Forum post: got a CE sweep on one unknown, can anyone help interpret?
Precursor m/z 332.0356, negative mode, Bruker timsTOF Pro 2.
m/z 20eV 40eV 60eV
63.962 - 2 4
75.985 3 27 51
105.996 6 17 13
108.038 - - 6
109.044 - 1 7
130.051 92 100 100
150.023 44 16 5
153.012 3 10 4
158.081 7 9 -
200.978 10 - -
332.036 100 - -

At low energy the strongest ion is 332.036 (C13H15ClNO5S-), but at high energy 130.051 (C5H8NO3-) outgrows it.
Which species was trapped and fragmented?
[M-H]-
Determine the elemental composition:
C13H16ClNO5S
Top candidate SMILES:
O=C(O)C1CN(S(=O)(=O)CCc2cccc(Cl)c2)CCO1
